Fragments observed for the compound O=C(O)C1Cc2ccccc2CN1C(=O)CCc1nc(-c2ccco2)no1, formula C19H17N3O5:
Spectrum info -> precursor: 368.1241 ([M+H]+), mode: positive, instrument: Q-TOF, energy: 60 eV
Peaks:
**MAJOR (30-100%)** 105.071, 120.045, 130.066, 132.082
**MODERATE (5-30%)** 77.039, 79.055, 82.029, 92.050, 93.045, 103.055, 107.061, 115.055, 117.058, 121.041, 135.056
**MINOR (0-5%)** 80.050, 94.030, 100.040, 117.071, 143.050
CCS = 185.5
